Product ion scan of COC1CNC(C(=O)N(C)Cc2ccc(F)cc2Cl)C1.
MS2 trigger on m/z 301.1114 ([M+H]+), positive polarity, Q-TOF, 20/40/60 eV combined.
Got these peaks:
|m/z|height (%)|label|
|:---|:---|:---|
|100.076|100|C5H10NO+|
|143.006|54|C7H5ClF+|
|68.050|46|C4H6N+|
|174.048|40|C8H10ClFN+|
|301.111|18|C14H19ClFN2O2+|
|242.075|4|C12H14ClFNO+|
|107.030|2|C7H4F+|
Ion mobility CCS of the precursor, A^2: 166.9
